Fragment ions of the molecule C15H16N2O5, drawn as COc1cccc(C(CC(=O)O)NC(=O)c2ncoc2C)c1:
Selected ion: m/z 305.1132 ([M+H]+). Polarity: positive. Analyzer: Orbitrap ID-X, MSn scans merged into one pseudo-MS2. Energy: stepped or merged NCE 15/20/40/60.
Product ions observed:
127.0501  1000, 110.0236  778, 128.0342  685, 109.0648  667, 137.0597  529, 43.0179  441, 68.0130  422, 94.0413  224, 95.0491  134, 245.0920  132, 77.0385  112, 179.0706  105, 66.0463  96, 40.0182  94, 51.0229  72, 305.1157  41
